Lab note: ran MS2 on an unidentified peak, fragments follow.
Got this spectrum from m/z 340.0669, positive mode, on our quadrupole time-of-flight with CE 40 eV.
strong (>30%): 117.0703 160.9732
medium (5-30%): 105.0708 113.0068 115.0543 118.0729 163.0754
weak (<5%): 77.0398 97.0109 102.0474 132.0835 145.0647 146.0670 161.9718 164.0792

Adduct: [M+H]+
Formula: C15H17NO4S2
Smiles: Cc1ccc(S(=O)(=O)NCCc2ccc(CC(=O)O)cc2)s1
Name: 2-{4-[2-(5-methylthiophene-2-sulfonamido)ethyl]phenyl}acetic acid
